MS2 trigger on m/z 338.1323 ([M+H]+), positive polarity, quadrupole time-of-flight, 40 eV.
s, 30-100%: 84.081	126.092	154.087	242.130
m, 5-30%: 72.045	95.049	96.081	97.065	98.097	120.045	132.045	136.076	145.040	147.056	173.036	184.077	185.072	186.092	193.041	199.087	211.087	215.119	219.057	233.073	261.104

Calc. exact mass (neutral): 337.1238
State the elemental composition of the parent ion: C16H18F2N3O3+
For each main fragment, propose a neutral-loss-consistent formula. 126.092 C7H12NO+; 98.097 C6H12N+; 96.081 C6H10N+; 95.049 C6H7O+; 84.081 C5H10N+
What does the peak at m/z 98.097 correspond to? C6H12N+
Anyone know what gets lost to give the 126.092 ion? C9H6F2N2O2
Formula: C16H17F2N3O3
DBE: 9
Present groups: lactam, benzene ring
Canonical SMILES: CN1CCCCC(c2nc(-c3ccccc3OC(F)F)no2)C1=O
